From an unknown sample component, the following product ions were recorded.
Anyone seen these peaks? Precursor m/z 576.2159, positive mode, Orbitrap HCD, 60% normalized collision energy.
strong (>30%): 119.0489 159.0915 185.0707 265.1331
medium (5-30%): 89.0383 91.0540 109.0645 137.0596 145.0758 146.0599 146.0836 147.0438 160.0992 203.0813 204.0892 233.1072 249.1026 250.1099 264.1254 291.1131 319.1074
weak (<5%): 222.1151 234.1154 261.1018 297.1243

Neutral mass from [M+H]+: 576.2159 - 1.0073 = 575.2086 Da.
Of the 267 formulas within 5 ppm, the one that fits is C31H33N3O6S (-0.7 ppm, RDBE 17).
Fragment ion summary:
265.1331 C17H17N2O+, loss of C14H17NO5S
233.1072 C16H13N2+, loss of C15H21NO6S
185.0707 C11H9N2O+, loss of C20H25NO5S
159.0915 C10H11N2+, loss of C21H23NO6S
146.0836 C9H10N2+, loss of C22H24NO6S
119.0489 C8H7O+, loss of C23H27N3O5S
91.0540 C7H7+, loss of C24H27N3O6S; benzyl/tropylium
Pieces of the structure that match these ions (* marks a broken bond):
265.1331 *Nc1ccc2c(c1)c(Cc1ccc(*)cc1OC)cn2C
185.0707 *Cc1cn(C)c2ccc(NC(*)=O)cc12
159.0915 *Cc1cn(C)c2ccc(N*)cc12
146.0836 *Nc1ccc2c(c1)c(*)cn2C
Top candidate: zafirlukast, C31H33N3O6S, SMILES COc1cc(C(=O)NS(=O)(=O)c2ccccc2C)ccc1Cc1cn(C)c2ccc(NC(=O)OC3CCCC3)cc12
